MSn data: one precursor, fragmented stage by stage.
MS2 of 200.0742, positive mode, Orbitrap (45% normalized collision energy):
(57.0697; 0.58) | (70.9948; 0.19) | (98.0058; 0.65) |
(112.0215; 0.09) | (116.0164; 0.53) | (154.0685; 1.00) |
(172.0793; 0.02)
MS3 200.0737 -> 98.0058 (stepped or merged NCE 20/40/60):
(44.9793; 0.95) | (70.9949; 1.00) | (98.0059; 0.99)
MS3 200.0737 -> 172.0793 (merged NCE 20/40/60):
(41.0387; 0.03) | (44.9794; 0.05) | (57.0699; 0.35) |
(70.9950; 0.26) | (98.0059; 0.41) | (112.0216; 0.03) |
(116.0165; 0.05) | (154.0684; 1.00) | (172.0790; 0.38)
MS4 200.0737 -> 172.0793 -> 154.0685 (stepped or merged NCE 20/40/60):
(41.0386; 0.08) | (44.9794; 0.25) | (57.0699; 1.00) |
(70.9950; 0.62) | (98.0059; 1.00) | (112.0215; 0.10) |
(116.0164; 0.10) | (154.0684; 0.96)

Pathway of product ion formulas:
C9H14NO2S+ -(C5H10O2)-> C4H4NS+
C9H14NO2S+ -(CO)-> C8H14NOS+ -(H2O)-> C8H12NS+
Question: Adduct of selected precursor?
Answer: [M+H]+
Question: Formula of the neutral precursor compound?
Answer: C9H13NO2S
Question: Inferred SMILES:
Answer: c1(CC(=O)O)csc(C(C)(C)C)n1
